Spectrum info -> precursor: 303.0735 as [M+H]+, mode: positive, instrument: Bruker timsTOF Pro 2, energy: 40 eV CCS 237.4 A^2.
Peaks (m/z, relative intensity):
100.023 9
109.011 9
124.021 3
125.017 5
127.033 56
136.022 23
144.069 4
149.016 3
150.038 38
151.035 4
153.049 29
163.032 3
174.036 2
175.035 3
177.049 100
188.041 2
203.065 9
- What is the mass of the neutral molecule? 302.0660
- Which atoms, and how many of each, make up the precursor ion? C14H15N4S2+
- Which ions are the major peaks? 177.049 C9H9N2S+, 153.049 C7H9N2S+, 127.033 C5H7N2S+
- What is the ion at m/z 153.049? C7H9N2S+
- Anyone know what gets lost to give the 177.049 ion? C5H6N2S
- What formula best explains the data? C14H14N4S2
- Count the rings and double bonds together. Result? 10
- Notes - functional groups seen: aniline nitrogen, benzene ring, piperazine, thiazole
- Give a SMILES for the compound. c1ccc2sc(N3CCN(c4nccs4)CC3)nc2c1
